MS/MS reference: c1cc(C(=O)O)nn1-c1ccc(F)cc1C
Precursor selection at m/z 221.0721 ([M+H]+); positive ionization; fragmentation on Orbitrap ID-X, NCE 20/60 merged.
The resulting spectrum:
# mass|RA|label
109.0446|5|C7H6F+
128.0492|4|
135.0477|11|
146.0399|6|C9H5FN+
148.0555|15|
160.0429|43|C9H5FN2+
203.0615|7|C11H8FN2O+
221.0719|100|C11H10FN2O2+
